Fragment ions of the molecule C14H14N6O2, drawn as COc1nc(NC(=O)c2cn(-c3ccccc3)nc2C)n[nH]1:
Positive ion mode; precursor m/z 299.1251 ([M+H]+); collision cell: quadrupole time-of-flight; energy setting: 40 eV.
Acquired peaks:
185.0721 <999>[C11H9N2O+] 116.0501 <76> 144.0450 <26> 142.0534 <24>[C9H6N2+] 157.0768 <22>[C10H9N2+] 128.0628 <20>
